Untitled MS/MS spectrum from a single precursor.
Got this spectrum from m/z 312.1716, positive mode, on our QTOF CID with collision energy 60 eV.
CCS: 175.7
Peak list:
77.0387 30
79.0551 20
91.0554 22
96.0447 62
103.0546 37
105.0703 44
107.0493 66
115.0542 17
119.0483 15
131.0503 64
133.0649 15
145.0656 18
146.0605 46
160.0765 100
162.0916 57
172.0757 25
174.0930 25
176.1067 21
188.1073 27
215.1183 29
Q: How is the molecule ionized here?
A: [M+H-H2O]+
Q: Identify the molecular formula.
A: C18H23N3O3
Q: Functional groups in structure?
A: amide; phenol; tertiary amine; benzene ring; piperazine
Q: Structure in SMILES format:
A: Cc1cc(CN2CCN(C(=O)CCc3ccccc3O)CC2)on1
